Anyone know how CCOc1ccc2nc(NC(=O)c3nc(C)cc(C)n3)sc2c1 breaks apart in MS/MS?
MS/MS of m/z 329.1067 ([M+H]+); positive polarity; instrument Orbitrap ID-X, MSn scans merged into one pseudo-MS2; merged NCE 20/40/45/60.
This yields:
strong (>30%): 109.0757 [C6H9N2+] 125.0706 329.1064 [C16H17N4O2S+]
medium (5-30%): 42.0338 67.0288 82.0649 107.0599 [C6H7N2+]
weak (<5%): 53.0385 66.0335 67.0415 311.0961 [C16H15N4OS+]
